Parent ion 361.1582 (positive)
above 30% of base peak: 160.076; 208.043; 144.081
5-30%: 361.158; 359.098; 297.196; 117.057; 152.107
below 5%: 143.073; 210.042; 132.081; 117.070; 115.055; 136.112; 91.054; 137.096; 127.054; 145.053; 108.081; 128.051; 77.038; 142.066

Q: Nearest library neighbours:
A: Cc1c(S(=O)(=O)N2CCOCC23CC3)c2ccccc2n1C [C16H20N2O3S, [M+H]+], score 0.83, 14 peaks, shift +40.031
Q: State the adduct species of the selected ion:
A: [M+H]+
Q: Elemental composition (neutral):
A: C19H24N2O3S
Q: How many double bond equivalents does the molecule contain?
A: 9
Q: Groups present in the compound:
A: sulfonamide; benzene ring; indole
Q: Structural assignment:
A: c1cccc2c(S(=O)(=O)N3CC4(CCCO4)C3C3CC3)c(C)n(C)c12
Q: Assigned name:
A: 3-({1-cyclopropyl-5-oxa-2-azaspiro[3.4]octan-2-yl}sulfonyl)-1,2-dimethyl-1H-indole
Q: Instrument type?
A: Bruker timsTOF Pro 2
Q: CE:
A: stepped 20/40/60 eV
Q: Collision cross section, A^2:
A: 180.5
